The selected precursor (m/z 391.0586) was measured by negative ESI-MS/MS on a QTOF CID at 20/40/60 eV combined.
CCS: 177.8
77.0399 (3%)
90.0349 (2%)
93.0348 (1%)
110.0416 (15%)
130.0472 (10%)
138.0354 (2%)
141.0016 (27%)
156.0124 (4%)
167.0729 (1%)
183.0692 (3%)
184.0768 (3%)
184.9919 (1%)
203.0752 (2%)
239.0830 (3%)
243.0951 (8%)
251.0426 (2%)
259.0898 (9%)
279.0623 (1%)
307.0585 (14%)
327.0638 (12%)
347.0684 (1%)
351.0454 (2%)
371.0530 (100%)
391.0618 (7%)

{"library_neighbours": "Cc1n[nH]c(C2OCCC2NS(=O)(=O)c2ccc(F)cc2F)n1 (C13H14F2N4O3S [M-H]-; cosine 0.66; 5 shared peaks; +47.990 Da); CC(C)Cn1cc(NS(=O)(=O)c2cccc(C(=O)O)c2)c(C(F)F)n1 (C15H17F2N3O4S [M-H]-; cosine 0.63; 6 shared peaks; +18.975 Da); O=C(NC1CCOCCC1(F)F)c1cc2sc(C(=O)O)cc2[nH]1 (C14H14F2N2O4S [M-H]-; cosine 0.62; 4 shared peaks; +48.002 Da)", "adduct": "[M-H]-", "formula": "C15H15F3N2O5S", "precursor_ion": "C15H14F3N2O5S-", "groups": "carboxylic acid; amide; sulfonamide; benzene ring; trifluoromethyl", "smiles": "O=C(O)c1ccc(S(=O)(=O)NCC(=O)N2CC=C(C(F)(F)F)CC2)cc1"}
